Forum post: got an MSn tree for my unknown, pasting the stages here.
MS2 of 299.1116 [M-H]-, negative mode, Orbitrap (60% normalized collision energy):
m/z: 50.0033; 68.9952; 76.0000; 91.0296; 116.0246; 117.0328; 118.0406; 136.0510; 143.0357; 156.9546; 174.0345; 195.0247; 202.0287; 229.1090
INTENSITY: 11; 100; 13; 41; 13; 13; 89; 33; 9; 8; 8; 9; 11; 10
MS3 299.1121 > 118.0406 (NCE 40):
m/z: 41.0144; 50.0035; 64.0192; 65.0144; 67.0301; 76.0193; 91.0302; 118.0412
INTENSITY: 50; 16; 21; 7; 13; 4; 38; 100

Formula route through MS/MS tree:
C13H14F3N4O- -(C7H10F3NO)-> C6H4N3-
formula: C13H15F3N4O
smiles: CC(C)(C)C(NC(=O)c1ccnc2[nH]ncc12)C(F)(F)F
